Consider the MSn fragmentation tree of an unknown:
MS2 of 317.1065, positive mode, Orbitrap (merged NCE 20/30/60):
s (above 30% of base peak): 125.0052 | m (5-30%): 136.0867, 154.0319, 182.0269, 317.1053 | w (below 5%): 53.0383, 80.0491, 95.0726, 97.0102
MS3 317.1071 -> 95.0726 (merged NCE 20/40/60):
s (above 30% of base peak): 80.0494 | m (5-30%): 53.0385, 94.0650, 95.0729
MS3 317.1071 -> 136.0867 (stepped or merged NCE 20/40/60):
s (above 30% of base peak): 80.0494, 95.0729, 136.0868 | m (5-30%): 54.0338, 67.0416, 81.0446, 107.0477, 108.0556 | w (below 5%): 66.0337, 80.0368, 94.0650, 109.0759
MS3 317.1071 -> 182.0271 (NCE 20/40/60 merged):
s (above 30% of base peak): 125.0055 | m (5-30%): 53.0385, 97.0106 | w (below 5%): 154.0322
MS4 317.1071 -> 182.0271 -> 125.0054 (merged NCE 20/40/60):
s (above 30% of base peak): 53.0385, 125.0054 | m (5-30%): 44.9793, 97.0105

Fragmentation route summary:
C15H17N4O2S+ -(C9H8N3O2S)-> C6H9N+
C15H17N4O2S+ -(C8H7NO2S)-> C7H10N3+
{"adduct": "[M+H]+", "formula": "C15H16N4O2S", "smiles": "CCn1cccc1-c1noc(CNC(=O)c2sccc2C)n1"}
